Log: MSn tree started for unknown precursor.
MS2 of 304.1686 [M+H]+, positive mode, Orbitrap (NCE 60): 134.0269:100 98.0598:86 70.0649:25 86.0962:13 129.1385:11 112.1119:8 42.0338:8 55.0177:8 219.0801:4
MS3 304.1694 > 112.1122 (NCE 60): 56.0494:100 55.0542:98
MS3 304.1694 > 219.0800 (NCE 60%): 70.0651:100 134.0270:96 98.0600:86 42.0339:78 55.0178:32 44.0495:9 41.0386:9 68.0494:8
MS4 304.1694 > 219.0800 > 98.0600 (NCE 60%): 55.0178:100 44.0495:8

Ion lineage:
C13H26N3O3S+ -(C6H12N2O3S)-> C7H14N+
C13H26N3O3S+ -(C5H11N)-> C8H15N2O3S+ -(C3H7NO2S)-> C5H8NO+
1. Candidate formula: C13H25N3O3S
2. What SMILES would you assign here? CN1CCN(C(=O)CCN2CCCS2(=O)=O)C(C)(C)C1
